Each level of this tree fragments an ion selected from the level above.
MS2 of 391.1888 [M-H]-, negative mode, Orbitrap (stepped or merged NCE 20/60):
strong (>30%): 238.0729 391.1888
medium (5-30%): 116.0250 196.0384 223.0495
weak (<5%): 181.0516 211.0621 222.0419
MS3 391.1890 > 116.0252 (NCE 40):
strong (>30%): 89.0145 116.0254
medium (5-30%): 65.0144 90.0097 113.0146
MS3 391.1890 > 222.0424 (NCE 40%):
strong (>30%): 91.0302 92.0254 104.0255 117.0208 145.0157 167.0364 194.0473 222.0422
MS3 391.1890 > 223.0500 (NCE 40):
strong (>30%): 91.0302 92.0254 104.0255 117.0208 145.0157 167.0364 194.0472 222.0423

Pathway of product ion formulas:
C21H23N6O2- -(C10H19NO)-> C11H4N5O-
C21H23N6O2- -(C10H18NO)-> C11H5N5O-
Question: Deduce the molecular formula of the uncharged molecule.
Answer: C21H24N6O2
Question: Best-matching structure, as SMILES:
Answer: COC1C2CC3CN(C(=O)Nc4c(-c5cnn(C)c5)nc5ccccn45)C1C3C2
